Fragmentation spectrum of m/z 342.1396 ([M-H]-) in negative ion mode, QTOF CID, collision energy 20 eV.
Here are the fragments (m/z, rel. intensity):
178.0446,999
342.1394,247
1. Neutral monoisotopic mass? 343.1467
2. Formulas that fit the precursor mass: C17H21N5OS (+0.6 ppm), C15H28Cl2FNO2 (-3.6 ppm), C16H26ClN3OS (-4.8 ppm), C11H21ClF3N7 (-8.8 ppm), C14H31ClNO2PS (-9.6 ppm); 48 CHNOPSFCl formulas within 10 ppm
3. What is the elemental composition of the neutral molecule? C17H21N5OS
4. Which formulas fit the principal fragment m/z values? 178.0446 C8H8N3S-
5. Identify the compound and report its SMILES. CCCn1ccc(CNC(=O)c2sc3nc(C)nc(N)c3c2C)c1
